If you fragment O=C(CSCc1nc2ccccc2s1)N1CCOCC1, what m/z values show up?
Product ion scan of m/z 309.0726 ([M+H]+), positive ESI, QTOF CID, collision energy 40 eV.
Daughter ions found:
132.048;0.17 136.022;0.15 148.022;0.40 150.038;0.19 160.043;0.12 179.994;1.00 181.990;0.10 194.010;0.14
